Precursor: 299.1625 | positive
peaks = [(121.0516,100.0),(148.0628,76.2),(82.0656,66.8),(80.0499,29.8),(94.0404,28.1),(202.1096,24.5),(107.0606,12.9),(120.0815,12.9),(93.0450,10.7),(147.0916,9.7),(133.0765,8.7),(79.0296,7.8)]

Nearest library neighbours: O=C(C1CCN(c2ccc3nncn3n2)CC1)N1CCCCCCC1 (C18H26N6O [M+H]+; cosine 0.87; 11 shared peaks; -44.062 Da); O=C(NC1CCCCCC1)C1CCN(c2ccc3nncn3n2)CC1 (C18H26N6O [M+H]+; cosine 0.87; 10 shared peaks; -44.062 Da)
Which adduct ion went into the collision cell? [M+H]+
Composition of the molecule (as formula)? C15H18N6O
What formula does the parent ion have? C15H19N6O+
Structure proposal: CC#CCNC(=O)C1CCN(c2ccc3nncn3n2)CC1
Which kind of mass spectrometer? Bruker timsTOF Pro 2
Which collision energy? 60 eV
